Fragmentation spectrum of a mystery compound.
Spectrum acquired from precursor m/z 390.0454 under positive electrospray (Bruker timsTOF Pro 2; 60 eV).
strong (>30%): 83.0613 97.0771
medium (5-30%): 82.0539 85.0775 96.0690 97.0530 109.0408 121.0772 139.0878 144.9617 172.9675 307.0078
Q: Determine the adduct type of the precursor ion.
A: [M+H]+
Q: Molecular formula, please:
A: C15H17Cl2N3O3S
Q: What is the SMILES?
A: Cc1cc(CN2CCN(S(=O)(=O)c3ccc(Cl)c(Cl)c3)CC2)no1
